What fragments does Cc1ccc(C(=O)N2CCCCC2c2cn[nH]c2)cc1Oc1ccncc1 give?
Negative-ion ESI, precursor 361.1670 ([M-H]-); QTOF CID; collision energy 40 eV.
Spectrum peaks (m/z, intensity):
|| m/z || intensidad || asignación ||
|| 94.0302 || 100 || C5H4NO- ||
|| 119.0618 || 4 || C7H7N2- ||
|| 133.0768 || 2 || C8H9N2- ||
|| 171.0566 || 2 ||  ||
|| 176.0830 || 59 || C9H10N3O- ||
|| 184.0772 || 22 || C12H10NO- ||
|| 293.1414 || 20 || C17H17N4O- ||
Collision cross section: 189.6
